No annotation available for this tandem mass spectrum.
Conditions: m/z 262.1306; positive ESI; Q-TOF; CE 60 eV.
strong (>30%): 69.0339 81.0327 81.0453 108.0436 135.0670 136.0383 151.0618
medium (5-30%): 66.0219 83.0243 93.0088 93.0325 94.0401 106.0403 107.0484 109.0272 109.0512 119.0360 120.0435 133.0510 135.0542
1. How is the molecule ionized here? [M+H]+
2. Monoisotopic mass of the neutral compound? 261.1226
3. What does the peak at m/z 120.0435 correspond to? C7H6NO+
4. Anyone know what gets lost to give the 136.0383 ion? C5H10N4
5. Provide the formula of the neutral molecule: C12H15N5O2
6. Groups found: aniline nitrogen
7. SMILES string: CNc1cnc(-c2noc(CC3CCOC3)n2)cn1
